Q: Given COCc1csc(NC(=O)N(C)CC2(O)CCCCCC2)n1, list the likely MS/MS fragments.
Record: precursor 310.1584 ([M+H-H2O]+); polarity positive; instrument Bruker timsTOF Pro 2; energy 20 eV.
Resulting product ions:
107.086 <4> [C8H11+]
138.129 <12> [C9H16N+]
138.996 <25> [C5H3N2OS+]
140.144 <69> [C9H18N+]
166.123 <22> [C10H16NO+]
170.039 <12> [C6H8N3OS+]
171.022 <39> [C6H7N2O2S+]
235.125 <4>
278.132 <100> [C14H20N3OS+]
310.158 <60> [C15H24N3O2S+]
Collision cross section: 174.6
